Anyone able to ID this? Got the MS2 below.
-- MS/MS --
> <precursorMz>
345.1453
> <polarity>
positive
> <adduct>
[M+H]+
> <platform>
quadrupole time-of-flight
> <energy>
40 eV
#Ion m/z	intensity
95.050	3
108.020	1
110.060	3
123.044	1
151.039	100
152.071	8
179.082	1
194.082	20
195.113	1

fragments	194.082 C10H12NO3+, 152.071 C8H10NO2+, 151.039 C8H7O3+
formula	C18H20N2O5
groups	amide; phenol; methoxy; benzene ring
smiles	Oc1cc(OC)ccc1C(=O)NCCOc1cccc(NC(C)=O)c1
